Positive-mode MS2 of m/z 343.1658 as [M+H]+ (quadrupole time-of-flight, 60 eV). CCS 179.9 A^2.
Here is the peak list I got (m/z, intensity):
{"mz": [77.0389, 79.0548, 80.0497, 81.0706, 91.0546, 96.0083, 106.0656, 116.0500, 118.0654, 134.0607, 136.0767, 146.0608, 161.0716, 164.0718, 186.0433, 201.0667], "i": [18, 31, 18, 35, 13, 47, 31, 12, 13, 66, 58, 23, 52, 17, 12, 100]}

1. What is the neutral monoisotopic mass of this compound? 342.1580
2. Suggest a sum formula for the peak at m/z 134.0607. C8H8NO+
3. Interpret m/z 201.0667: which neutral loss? C8H14O2
4. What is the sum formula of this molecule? C19H22N2O4
5. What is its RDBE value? 10
6. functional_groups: ester; amide; benzene ring
7. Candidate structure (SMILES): c1(C(=O)N(C)c2ccccc2C(=O)OCC)coc(C2CCCC2)n1
8. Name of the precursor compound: ethyl 2-(N-methyl-2-cyclopentyl-1,3-oxazole-4-amido)benzoate
